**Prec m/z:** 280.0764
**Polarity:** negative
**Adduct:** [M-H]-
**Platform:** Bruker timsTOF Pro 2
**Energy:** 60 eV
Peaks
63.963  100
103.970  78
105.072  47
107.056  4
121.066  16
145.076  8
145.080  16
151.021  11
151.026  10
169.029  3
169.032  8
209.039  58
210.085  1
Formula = C12H15N3O3S
Smiles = CCc1nnc(NS(=O)(=O)c2ccc(C)cc2C)o1
